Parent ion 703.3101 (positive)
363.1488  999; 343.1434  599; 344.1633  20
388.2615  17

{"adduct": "[2M+Na]+", "formula": "C17H22F2N2O3", "instrument": "Bruker timsTOF Pro 2", "collision_energy": "60 eV", "ccs": "255.8"}
